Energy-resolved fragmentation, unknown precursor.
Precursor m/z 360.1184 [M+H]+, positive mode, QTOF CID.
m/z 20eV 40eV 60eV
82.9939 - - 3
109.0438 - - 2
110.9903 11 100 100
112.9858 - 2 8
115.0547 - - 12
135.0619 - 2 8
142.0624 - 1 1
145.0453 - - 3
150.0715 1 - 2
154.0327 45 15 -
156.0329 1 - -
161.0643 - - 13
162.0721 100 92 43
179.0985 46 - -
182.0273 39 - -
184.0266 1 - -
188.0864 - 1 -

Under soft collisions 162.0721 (C10H9FN+) leads; under hard collisions 110.9903 (C5H3OS+) leads.
Q: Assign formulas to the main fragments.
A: 182.0273 C8H8NO2S+; 179.0985 C10H12FN2+; 162.0721 C10H9FN+; 115.0547 C9H7+; 110.9903 C5H3OS+
Q: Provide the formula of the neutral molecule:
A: C18H18FN3O2S
Q: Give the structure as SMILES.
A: O=C(NC(C)C(=O)NCCc1c[nH]c2cc(F)ccc12)c1cccs1
